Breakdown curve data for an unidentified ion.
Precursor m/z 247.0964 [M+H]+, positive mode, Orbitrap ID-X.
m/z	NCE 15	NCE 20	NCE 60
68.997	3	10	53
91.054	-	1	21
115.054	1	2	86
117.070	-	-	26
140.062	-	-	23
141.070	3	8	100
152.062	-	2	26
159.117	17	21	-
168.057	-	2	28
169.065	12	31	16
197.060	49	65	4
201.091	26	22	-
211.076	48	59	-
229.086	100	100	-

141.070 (C11H9+) becomes the base peak at high energy, while 229.086 (C14H13O3+) holds that role at low energy.
- Molecular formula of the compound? C14H14O4
- Which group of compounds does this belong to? Kavalactones
- Give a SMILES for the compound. COC1=CC(=O)OC(C=Cc2ccccc2)C1O
